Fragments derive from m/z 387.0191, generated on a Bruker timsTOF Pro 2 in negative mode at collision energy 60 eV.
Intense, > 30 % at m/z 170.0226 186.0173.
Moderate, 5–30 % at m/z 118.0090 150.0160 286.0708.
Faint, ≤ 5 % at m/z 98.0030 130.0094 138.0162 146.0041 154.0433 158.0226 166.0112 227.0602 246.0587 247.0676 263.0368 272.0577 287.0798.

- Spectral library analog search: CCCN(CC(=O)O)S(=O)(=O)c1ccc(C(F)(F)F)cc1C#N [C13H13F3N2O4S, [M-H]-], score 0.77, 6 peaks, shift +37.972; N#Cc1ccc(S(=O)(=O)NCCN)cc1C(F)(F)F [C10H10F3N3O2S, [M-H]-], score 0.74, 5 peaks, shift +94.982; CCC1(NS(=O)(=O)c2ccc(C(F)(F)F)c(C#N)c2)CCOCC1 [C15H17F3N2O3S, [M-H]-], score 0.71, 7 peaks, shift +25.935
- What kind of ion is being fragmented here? [M-H]-
- What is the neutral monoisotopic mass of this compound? 388.0260
- Which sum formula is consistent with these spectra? C16H12ClF3N2O2S
- Please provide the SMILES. Cc1cc(C)c(NS(=O)(=O)c2ccc(C#N)c(C(F)(F)F)c2)c(Cl)c1
- Substance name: N-(2-chloro-4,6-dimethylphenyl)-4-cyano-3-(trifluoromethyl)benzene-1-sulfonamide
